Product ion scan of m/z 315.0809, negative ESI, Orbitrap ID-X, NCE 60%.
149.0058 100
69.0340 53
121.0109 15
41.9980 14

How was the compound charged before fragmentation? [M-H]-. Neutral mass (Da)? 316.0882. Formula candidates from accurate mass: C16H16N2O3S (0.0 ppm), C16H13F5O (-1.5 ppm), C11H19F2O6P (-1.8 ppm), C13H20ClF3OS (+2.0 ppm), C10H19Cl2FN4O2 (+4.0 ppm); 33 CHNOPSFCl formulas within 5 ppm. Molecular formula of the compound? C16H16N2O3S. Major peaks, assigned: 69.0340 C4H5O-, 41.9980 CNO-. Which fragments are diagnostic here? 41.9980 = cyanate. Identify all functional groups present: amide; furan; thiophene. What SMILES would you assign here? Cc1noc(C)c1CC(=O)NCc1cc(-c2ccco2)cs1.
